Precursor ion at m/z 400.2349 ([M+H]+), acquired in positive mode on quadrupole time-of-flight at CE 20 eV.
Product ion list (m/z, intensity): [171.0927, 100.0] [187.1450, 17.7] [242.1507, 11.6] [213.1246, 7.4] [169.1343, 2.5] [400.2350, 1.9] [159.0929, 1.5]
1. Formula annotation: C21H29N5O3
2. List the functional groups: amide, alcohol, urea, benzene ring, piperidine, pyrazole
3. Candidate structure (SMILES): Cc1nn(-c2ccccc2)cc1CNC(=O)N1CCCC(O)(CC(=O)N(C)C)C1
